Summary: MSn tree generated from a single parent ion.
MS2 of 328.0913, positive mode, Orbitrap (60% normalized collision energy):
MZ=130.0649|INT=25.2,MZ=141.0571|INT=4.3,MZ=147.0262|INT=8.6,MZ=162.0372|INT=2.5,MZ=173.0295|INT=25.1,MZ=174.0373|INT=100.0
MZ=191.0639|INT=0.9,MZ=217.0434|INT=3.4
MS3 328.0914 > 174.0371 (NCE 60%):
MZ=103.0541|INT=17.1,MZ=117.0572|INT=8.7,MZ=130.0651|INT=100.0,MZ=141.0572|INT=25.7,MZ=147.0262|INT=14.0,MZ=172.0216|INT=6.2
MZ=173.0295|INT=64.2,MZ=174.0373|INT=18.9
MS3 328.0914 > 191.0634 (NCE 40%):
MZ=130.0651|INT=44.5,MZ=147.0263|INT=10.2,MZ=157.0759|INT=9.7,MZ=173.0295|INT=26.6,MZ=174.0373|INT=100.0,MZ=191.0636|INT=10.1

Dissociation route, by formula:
C17H15FN3OS+ -(C7H7FN2O)-> C10H8NS+
C17H15FN3OS+ -(C7H4FNO)-> C10H11N2S+
Determine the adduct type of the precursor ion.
[M+H]+
Which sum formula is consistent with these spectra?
C17H14FN3OS
Which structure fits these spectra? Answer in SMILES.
O=C(NCc1cccnc1-c1cccs1)Nc1ccccc1F
